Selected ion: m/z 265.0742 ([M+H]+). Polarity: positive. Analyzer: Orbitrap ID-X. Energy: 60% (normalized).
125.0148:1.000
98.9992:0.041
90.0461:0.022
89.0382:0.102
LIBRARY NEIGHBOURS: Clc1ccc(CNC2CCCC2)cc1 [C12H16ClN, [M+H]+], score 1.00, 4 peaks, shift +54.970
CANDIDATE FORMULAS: C13H13ClN2O2 (+1.4 ppm), C9H14FN2O4P (-2.3 ppm), C10H17Cl2F3 (+3.7 ppm); 17 CHNOPSFCl formulas within 5 ppm
FORMULA: C13H13ClN2O2
DIAGNOSTIC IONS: 125.0148 = chlorobenzyl
SMILES: c1(Cl)ccccc1Cn1nc(C)c(C(=O)O)c1C
